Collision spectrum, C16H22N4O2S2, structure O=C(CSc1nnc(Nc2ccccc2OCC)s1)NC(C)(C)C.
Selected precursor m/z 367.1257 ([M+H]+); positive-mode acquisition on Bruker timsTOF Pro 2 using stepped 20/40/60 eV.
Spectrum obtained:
above 30% of base peak: m/z 152.0173,180.0487,294.0374 [C12H12N3O2S2+]
5-30%: m/z 105.0452,120.0449 [C7H6NO+],133.0402,134.0492,136.0399,218.0930,296.0340,311.0636 [C12H15N4O2S2+],367.1265 [C16H23N4O2S2+]
CCS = 193.2
